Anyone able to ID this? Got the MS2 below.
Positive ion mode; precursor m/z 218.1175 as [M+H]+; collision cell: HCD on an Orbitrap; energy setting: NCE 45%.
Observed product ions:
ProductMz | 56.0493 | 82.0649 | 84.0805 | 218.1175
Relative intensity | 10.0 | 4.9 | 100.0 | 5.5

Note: [M+H]+ assumed; M = 218.1175 - 1.0073 = 217.1102 Da.
Candidates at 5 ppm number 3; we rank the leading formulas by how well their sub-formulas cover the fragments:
C13H15NO2 -0.3 ppm, 100%
C6H15N7S -3.4 ppm, 100%
C8H16ClN5 +3.7 ppm, 100%
Product-ion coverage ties C13H15NO2 with C6H15N7S; formula assigned as C13H15NO2 (-0.3 ppm, RDBE 7).
Can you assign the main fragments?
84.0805 C5H10N+, loss of C8H6O2; tetrahydropyridinium (piperidine type)
82.0649 C5H8N+, loss of C8H8O2
56.0493 C3H6N+, loss of C10H10O2
Observed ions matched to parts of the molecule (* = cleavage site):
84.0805 *C1CCCCN1*
82.0649 *C1CCCCN1*
Compound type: Organoheterocyclic compounds > Indolizidines
Identify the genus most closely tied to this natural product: Flueggea
We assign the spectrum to Securinine, formula C13H15NO2, SMILES O=C1C=C2C=CC3CC2(O1)C1CCCCN31.
